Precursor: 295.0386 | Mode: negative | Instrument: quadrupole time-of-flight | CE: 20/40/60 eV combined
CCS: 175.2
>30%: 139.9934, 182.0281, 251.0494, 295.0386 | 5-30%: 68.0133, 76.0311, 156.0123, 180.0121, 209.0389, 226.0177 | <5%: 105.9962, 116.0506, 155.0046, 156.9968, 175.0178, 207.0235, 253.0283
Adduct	[M-H]-
Formula	C12H12N2O5S
Groups	carboxylic acid; sulfonamide; benzene ring
Smiles	CC(NS(=O)(=O)c1ccc(C(=O)O)cc1)c1ccon1
